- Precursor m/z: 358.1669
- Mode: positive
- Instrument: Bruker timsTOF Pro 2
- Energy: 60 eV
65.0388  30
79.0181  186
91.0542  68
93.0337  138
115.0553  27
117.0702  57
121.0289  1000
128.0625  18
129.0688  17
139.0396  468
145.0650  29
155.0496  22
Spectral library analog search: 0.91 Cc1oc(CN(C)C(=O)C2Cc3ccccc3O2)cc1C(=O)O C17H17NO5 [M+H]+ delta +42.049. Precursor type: [M+H]+. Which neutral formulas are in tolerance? C12H25ClFN5O4 (+4.8 ppm), C20H23NO5 (+5.6 ppm), C16H25FN3O3P (-6.0 ppm), C14H24N5O4P (+8.5 ppm); 53 CHNOPSFCl formulas within 10 ppm. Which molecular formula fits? C20H23NO5. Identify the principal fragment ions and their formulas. 139.0396 C7H7O3+, 121.0289 C7H5O2+, 93.0337 C6H5O+, 91.0542 C7H7+, 79.0181 C5H3O+. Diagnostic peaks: 91.0542 = benzyl/tropylium. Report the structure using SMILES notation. Cc1oc(CN(C)C(=O)C2CCCOC2c2ccccc2)cc1C(=O)O.
